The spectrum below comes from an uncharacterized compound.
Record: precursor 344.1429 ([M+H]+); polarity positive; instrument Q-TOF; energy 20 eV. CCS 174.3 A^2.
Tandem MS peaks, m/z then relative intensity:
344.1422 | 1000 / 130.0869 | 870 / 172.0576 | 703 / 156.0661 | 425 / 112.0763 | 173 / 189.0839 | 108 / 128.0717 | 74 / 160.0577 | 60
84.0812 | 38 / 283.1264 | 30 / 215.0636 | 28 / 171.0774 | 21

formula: C15H19F2N3O4
smiles: O=C(O)C1CCN(C(=O)NCc2cccnc2OCC(F)F)CC1
name: 1-({[2-(2,2-difluoroethoxy)pyridin-3-yl]methyl}carbamoyl)piperidine-4-carboxylic acid
